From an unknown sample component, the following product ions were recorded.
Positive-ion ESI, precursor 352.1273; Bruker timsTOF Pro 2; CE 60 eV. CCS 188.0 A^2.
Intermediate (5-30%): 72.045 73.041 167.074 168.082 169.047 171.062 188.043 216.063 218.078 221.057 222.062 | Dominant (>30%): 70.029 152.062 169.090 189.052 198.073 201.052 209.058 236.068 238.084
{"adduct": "[M+H]+", "formula": "C17H16F3N3O2", "groups": "amide, urea, benzene ring, trifluoromethyl", "smiles": "NC(=O)NCCC(=O)Nc1ccc(-c2ccccc2)c(C(F)(F)F)c1", "name": "3-(carbamoylamino)-N-[2-(trifluoromethyl)-[1,1'-biphenyl]-4-yl]propanamide"}
